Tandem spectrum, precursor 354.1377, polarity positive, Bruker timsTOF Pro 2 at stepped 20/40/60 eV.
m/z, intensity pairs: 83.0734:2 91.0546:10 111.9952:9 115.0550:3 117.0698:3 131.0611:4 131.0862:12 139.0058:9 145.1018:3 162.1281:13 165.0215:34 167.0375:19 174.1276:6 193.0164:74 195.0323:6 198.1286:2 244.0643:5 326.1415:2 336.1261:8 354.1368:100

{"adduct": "[M+H]+", "formula": "C20H20ClN3O", "smiles": "C(c1cc(=O)n2cc(Cl)ccc2n1)N1CCC(Cc2ccccc2)C1"}
